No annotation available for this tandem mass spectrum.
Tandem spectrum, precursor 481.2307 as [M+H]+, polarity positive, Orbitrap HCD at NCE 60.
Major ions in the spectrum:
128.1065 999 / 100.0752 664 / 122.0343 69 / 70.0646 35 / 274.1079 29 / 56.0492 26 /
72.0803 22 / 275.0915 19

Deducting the [M+H]+ adduct from the precursor gives 481.2307 - 1.0073 = 480.2234 Da.
There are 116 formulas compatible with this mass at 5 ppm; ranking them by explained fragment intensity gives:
C23H28N8O4 +0.2 ppm, 100%
C25H31F3N2O4 -0.4 ppm, 100%
C18H31F3N8O2S -1.8 ppm, 100%
C15H32N10O6S +1.5 ppm, 99%
C17H34Cl2N10O2 -1.9 ppm, 99%
Parsimony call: C23H28N8O4 (+0.2 ppm, RDBE 14) beats C25H31F3N2O4, which covers the fragments equally but needs more heteroatom kinds.
The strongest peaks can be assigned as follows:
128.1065 C7H14NO+, loss of C16H15N7O3
122.0343 C5H4N3O+, loss of C18H25N5O3
100.0752 C5H10NO+, loss of C18H19N7O3; methylene-morpholinium
70.0646 C4H8N+, loss of C19H21N7O4
Assign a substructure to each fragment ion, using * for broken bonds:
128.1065 *CCCN1CCOCC1
122.0343 *C(=O)c1cnc(N)nc1
100.0752 *CN1CCOCC1
Conclusion: Copanlisib, C23H28N8O4, COc1c(OCCCN2CCOCC2)ccc2c3n(c(=NC(=O)c4cnc(N)nc4)nc12)CCN3.
State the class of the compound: Organoheterocyclic compounds > Diazanaphthalenes > Benzodiazines
